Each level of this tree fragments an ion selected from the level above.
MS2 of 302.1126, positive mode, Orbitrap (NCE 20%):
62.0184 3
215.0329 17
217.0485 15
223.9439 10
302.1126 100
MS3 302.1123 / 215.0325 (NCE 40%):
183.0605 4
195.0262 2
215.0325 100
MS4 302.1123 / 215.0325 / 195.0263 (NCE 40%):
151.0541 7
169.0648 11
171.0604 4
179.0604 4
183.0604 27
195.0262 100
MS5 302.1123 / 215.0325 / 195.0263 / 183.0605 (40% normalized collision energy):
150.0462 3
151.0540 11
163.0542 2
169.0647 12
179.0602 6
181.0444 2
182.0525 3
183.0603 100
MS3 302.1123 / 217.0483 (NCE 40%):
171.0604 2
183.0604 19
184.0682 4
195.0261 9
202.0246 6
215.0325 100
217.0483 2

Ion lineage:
C16H17FN3S+, minus C3H9N3 gives C13H8FS+, minus FH gives C13H7S+
C16H17FN3S+, minus C3H7N3 gives C13H10FS+
Q: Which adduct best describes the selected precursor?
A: [M+H]+
Q: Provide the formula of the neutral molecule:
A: C16H16FN3S
Q: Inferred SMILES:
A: Fc1ccc(Sc2ccccc2CNC2=NCCN2)cc1
Q: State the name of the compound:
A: N-(4,5-dihydro-1H-imidazol-2-yl)-N-{2-[(4-fluorophenyl)sulfanyl]benzyl}amine
